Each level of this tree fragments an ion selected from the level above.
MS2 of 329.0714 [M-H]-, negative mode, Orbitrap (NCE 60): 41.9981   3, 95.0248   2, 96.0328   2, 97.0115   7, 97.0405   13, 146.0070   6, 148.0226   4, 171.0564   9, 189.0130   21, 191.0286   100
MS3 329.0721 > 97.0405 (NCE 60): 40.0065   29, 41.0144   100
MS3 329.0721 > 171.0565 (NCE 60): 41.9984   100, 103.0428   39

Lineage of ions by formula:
C15H13N4O3S- -(C11H8N2O2S)-> C4H5N2O-
{"formula": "C15H14N4O3S", "smiles": "Cc1cc(NC(=O)Cn2cnc3sc4c(c3c2=O)CCC4)no1"}
